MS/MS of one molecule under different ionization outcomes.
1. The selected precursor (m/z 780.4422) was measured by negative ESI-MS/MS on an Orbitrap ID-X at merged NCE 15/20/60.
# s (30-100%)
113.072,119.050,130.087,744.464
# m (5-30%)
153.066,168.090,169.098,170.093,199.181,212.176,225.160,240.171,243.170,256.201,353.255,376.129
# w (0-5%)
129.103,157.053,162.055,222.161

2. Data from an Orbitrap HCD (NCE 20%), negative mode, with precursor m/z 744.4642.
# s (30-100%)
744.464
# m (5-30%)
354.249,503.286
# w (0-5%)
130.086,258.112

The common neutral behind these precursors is 745.4728 from 780.4422 as [M+Cl]-, 745.4715 from 744.4642 as [M-H]-.
1. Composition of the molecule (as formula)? C38H63N7O8
2. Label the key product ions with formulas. from the [M+Cl]- precursor, 744.464 C38H62N7O8-, 199.181 C11H23N2O-, 130.087 C6H12NO2-, 119.050 C8H7O-, 113.072 C5H9N2O-
3. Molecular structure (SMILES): c1(O)ccc(CC(NC(=O)C2CCCN2C(=O)C(NC(=O)C(N)CCCCN)C(C)CC)C(=O)NC(C(=O)NC(CC(C)C)C(=O)O)C(C)CC)cc1
4. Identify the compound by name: Neuromedin N
